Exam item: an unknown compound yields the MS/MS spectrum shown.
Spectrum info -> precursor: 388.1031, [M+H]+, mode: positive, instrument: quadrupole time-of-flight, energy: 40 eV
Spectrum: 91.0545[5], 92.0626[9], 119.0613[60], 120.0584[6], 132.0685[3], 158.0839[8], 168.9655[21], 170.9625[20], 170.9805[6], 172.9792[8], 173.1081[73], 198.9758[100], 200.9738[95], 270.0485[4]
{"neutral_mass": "387.0946", "precursor_ion": "C19H23BrN3O+", "fragments": "198.9758 C8H8BrO+, 173.1081 C11H13N2+, 170.9805 C7H8Br+, 168.9655 C7H6Br+, 158.0839 C10H10N2+, 119.0613 C7H7N2+, 92.0626 C7H8+, 91.0545 C7H7+", "diagnostic_ions": "91.0545 = benzyl/tropylium", "formula": "C19H22BrN3O", "rdbe": "10", "groups": "methoxy; secondary amine; benzene ring; imidazole; aryl bromide", "smiles": "COc1ccc(Br)cc1CNC(c1nc2ccccc2[nH]1)C(C)C", "name": "[1-(1H-1,3-benzodiazol-2-yl)-2-methylpropyl][(5-bromo-2-methoxyphenyl)methyl]amine"}
